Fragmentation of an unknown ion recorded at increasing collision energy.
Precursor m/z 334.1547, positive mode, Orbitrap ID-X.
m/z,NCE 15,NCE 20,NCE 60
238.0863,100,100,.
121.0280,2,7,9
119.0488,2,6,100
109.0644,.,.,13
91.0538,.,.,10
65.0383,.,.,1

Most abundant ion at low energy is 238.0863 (C15H12NO2+); at high energy it is 119.0488 (C8H7O+).
1. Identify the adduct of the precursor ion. [M+H]+
2. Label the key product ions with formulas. 238.0863 C15H12NO2+; 119.0488 C8H7O+
3. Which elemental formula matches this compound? C20H19N3O2
4. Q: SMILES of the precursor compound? Cc1cccc(C(=O)Nc2ccc(C(=O)n3nc(C)cc3C)cc2)c1
